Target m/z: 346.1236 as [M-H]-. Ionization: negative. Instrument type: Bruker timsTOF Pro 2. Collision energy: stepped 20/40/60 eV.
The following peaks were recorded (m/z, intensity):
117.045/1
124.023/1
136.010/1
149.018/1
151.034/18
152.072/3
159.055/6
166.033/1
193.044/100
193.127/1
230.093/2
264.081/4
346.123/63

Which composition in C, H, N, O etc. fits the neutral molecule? C17H21N3O3S. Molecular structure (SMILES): s1cc(-c2cc(C)oc2C)nc1NC(=O)C(C)NC(=O)C1CCC1.
